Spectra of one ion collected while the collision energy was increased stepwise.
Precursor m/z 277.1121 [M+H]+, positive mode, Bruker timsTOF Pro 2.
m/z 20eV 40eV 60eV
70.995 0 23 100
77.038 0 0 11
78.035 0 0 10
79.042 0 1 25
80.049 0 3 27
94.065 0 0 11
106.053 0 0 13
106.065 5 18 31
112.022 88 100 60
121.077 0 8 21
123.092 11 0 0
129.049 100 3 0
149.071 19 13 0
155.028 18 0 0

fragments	155.028 C6H7N2OS+; 149.071 C8H9N2O+; 129.049 C5H9N2S+; 123.092 C7H11N2+; 121.077 C7H9N2+; 112.022 C5H6NS+; 106.065 C7H8N+; 106.053 C6H6N2+
formula	C13H16N4OS
smiles	Cc1nc(CNC(=O)NC(C)c2ccncc2)cs1
